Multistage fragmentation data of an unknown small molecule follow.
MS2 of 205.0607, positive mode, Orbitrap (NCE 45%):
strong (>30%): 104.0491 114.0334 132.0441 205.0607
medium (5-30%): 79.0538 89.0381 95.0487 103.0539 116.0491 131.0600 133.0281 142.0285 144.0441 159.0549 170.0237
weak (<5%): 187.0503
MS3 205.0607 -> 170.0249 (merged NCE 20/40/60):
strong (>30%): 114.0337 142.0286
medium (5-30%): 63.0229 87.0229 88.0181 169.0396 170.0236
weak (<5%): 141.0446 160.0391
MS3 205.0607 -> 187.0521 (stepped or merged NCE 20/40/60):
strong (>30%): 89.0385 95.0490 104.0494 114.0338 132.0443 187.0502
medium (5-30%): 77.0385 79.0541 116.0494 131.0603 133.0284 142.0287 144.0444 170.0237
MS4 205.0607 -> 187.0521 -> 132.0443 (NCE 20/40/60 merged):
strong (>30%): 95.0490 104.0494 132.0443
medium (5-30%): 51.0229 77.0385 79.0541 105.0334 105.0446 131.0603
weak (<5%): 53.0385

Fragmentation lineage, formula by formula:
C10H9N2O3+ -(H5NO)-> C10H4NO2+
{"adduct": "[M+H]+", "formula": "C10H8N2O3", "name": "5-oxo-4-phenyl-4,5-dihydro-1H-pyrazole-3-carboxylic acid", "smiles": "O=C(O)C1=NNC(=O)C1c1ccccc1"}
